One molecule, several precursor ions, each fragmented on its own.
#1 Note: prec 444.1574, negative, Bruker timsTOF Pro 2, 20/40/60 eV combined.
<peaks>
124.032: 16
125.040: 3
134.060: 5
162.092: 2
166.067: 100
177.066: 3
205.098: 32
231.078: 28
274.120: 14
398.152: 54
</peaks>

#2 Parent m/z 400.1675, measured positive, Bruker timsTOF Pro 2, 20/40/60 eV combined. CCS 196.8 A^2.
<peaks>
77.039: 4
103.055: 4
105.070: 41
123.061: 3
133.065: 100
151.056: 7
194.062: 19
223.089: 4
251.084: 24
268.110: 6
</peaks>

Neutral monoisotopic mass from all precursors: 399.1592 from 444.1574 as [M+HCOO]-; 399.1602 from 400.1675 as [M+H]+.
{"formula": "C21H22FN3O4", "fragments": "from the [M+HCOO]- precursor, 398.152 C21H21FN3O4-, 274.120 C14H16N3O3-, 231.078 C12H11N2O3-, 205.098 C11H13N2O2-, 166.067 C9H9FNO-", "smiles": "C1CC(NC(=O)CNC(=O)N2CCOc3cc(F)ccc3C2)c2ccccc2O1"}
